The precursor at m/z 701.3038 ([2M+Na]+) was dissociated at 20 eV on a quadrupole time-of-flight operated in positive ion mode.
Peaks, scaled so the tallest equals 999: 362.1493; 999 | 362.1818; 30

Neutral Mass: 339.1583
Formula: C19H21N3O3
Rdbe: 11
